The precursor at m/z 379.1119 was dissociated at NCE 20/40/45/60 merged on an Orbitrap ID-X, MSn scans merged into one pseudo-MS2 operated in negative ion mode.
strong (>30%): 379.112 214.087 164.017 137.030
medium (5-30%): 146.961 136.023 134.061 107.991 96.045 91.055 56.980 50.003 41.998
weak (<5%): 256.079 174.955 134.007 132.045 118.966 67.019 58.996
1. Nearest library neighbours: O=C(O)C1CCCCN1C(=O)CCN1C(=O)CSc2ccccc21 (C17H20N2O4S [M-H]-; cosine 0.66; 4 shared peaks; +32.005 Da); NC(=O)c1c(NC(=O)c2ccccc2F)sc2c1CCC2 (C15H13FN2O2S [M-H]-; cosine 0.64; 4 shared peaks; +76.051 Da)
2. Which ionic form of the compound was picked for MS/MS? [M-H]-
3. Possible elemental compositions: C21H20N2O3S (-0.8 ppm), C16H21ClN6OS (+1.5 ppm), C11H26FN2O7PS (+2.5 ppm); 67 CHNOPSFCl formulas within 5 ppm
4. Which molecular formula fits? C21H20N2O3S
5. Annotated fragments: 164.017 C8H6NOS-, 137.030 C7H7NS-, 136.023 C7H6NS-, 134.061 C8H8NO-, 132.045 C8H6NO-, 96.045 C5H6NO-, 91.055 C7H7-, 41.998 CNO-
6. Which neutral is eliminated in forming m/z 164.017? C13H13NO2
7. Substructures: amide, benzene ring, furan, thiophene
8. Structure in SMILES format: Cc1ccccc1C(=O)Nc1sc2c(c1C(=O)NCc1ccco1)CCC2
